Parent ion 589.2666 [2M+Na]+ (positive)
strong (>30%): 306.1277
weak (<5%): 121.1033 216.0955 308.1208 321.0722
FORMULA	C15H19F2NO2
PRECURSOR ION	C30H38F4N2NaO4+
SMILES	CC1(CNC(=O)c2cccc(F)c2F)CCCCC1O
INSTRUMENT	Bruker timsTOF Pro 2
COLLISION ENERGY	60 eV
CCS	238.2
